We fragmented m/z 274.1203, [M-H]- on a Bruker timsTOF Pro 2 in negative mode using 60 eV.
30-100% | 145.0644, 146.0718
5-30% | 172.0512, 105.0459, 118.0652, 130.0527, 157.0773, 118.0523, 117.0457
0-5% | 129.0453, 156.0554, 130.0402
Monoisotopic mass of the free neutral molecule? 275.1270. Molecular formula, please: C14H17N3O3. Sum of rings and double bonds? 8. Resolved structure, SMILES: COC(=O)CCCC(=O)Nc1cc(C)c2cn[nH]c2c1.
